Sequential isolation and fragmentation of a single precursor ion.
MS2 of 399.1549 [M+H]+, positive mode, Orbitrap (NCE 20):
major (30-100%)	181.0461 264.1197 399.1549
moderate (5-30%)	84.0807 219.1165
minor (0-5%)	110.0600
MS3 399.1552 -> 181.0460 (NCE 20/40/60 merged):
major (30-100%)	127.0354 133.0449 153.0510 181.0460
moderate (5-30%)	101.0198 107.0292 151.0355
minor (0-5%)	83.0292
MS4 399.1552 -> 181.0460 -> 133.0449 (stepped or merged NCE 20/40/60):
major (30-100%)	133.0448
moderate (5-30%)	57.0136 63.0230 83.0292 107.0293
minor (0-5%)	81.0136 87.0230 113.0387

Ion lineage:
C19H25F2N2O3S+ -(C9H18N2O2S)-> C10H7F2O+ -(CHFO)-> C9H6F+
{"formula": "C19H24F2N2O3S", "smiles": "O=C(C1CC1c1c(F)cccc1F)N1CCC(N2CCS(=O)(=O)CC2)CC1"}
